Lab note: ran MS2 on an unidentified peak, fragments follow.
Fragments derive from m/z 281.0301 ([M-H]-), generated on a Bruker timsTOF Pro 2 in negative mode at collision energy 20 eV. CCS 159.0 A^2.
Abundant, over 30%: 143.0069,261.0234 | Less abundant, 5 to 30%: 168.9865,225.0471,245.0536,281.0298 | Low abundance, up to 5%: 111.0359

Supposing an [M-H]- ion, M works out to 281.0301 + 1.0073 = 282.0374 Da.
49 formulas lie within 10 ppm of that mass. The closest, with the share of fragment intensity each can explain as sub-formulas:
C13H9ClF2N2O +0.8 ppm, 88%
C12H9F2N2O2P +1.4 ppm, 85%
C10H10ClF3N2O2 -3.2 ppm, 88%
Fragment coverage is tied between C13H9ClF2N2O and C10H10ClF3N2O2; the assignment is C13H9ClF2N2O (+0.8 ppm, RDBE 9).
Working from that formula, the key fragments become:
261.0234 C13H7ClFN2O-, loss of hydrogen fluoride (FH)
245.0536 C13H7F2N2O-, loss of hydrogen chloride (ClH)
225.0471 C13H6FN2O-, loss of ClFH2
168.9865 C8H3ClFO-, loss of C5H5FN2
143.0069 C7H5ClF-, loss of C6H3FN2O
Substructure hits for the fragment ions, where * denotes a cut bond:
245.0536 *c1cc(F)ccc1CC(=O)Nc1ccncc1F
168.9865 *C(=O)Cc1ccc(F)cc1Cl
143.0069 *Cc1ccc(F)cc1Cl
The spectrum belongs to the C13H9ClF2N2O compound O=C(Cc1ccc(F)cc1Cl)Nc1ccncc1F.
